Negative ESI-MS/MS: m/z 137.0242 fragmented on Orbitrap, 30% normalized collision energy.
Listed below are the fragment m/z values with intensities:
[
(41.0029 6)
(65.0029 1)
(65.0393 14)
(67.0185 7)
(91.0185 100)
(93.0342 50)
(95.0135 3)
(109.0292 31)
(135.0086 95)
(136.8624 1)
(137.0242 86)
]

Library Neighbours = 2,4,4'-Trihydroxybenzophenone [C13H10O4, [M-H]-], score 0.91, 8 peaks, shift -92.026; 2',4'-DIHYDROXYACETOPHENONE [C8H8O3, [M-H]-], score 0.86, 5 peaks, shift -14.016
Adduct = [M-H]-
Formula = C7H6O3
Class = Organic oxygen compounds > Organooxygen compounds > Carbonyl compounds
Np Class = Shikimates and Phenylpropanoids > Phenolic acids (C6-C1)
Smiles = c1(O)ccc(C=O)c(O)c1
Name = 2,4-DIHYDROXYBENZALDEHYDE
Main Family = Moraceae
